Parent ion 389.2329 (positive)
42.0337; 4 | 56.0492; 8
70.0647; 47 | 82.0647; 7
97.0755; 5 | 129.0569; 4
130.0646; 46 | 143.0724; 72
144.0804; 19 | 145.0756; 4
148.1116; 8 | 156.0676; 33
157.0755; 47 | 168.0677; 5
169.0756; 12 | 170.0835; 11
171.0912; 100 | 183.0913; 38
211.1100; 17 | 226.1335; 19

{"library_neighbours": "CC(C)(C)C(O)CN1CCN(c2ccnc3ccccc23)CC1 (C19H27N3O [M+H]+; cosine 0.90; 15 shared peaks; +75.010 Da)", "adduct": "[M+H]+", "formula": "C24H28N4O", "precursor_ion": "C24H29N4O+", "fragments": "171.0912 C11H11N2+, 157.0755 C10H9N2+, 143.0724 C10H9N+, 130.0646 C9H8N+, 70.0647 C4H8N+", "smiles": "Cc1cc(C)c(NC(=O)CN2CCN(c3ccnc4ccccc34)CC2)c(C)c1", "instrument": "Orbitrap ID-X", "collision_energy": "NCE 60%"}
